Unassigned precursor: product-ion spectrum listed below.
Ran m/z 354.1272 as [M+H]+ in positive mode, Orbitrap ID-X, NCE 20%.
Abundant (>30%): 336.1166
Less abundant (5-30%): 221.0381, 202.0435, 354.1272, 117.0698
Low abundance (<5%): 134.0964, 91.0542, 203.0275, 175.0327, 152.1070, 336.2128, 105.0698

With [M+H]+ as the ion type, we get M = 354.1272 - 1.0073 = 353.1199.
44 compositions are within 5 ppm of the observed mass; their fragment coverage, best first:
C10H21FN7O2PS 0.0 ppm, 100%
C13H18F3N3O5 +0.2 ppm, 100%
C19H19N3O2S +0.4 ppm, 100%
C11H15N9O5 +0.9 ppm, 100%
C14H22F2NO5P -1.3 ppm, 100%
In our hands C19H19N3O2S and C11H15N9O5 covered the product ions equally; we went with C19H19N3O2S (+0.4 ppm, RDBE 12).
Peak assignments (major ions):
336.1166 C19H18N3OS+, loss of water (H2O)
202.0435 C10H8N3S+, loss of C9H12O2
134.0964 C9H12N+, loss of C10H8N2O2S
117.0698 C9H9+, loss of C10H11N3O2S
91.0542 C7H7+, loss of C12H13N3O2S; benzyl/tropylium
Answer: C19H19N3O2S, O=C(Cc1csc(-c2ccccn2)n1)NC(CO)Cc1ccccc1
